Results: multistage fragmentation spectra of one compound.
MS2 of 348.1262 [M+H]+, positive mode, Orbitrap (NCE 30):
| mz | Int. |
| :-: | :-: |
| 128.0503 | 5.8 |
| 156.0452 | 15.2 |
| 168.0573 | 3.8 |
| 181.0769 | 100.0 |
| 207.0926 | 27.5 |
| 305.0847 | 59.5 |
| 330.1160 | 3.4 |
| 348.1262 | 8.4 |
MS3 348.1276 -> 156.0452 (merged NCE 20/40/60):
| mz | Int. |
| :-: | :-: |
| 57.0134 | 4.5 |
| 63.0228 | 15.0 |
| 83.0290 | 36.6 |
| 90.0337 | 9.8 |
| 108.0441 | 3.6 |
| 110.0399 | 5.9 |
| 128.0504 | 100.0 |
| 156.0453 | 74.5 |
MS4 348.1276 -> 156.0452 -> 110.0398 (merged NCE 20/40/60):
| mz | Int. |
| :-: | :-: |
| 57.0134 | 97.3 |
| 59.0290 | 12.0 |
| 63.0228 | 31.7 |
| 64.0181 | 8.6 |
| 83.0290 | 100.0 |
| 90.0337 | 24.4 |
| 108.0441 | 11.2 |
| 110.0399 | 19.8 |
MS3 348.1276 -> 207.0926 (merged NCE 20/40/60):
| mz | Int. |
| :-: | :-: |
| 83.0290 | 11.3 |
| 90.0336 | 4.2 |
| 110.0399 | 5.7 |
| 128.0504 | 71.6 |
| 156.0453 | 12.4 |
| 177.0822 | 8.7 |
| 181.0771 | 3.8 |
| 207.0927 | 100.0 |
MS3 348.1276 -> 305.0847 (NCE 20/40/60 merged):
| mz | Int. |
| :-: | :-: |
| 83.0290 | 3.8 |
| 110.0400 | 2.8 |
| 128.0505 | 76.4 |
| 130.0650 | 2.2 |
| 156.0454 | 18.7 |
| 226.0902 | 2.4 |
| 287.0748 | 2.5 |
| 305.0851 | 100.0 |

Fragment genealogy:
C18H20ClFN3O+ -(C8H14ClFN2)-> C10H6NO+
C18H20ClFN3O+ -(C7H8ClN)-> C11H12FN2O+
C18H20ClFN3O+ -(C2H5N)-> C16H15ClFN2O+
- Candidate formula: C18H19ClFN3O
- Putative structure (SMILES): c1c(Cl)ccc(C)c1N1CCN(C(=O)c2cc(C)c(F)cn2)CC1
